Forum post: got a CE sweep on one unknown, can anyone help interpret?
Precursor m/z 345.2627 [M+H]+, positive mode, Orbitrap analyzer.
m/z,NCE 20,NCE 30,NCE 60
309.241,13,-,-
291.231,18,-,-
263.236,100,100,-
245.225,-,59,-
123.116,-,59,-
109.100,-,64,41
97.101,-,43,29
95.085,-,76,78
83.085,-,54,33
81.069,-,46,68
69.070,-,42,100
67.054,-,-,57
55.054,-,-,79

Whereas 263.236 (C18H31O+) is the most intense fragment under gentle conditions, 69.070 (C5H9+) prevails under harsh ones.
FORMULA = C19H36O5
SMILES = CC(C)(CCCCCC(O)CCCCCC(C)(C)C(=O)O)C(=O)O
NAME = bempedoic acid
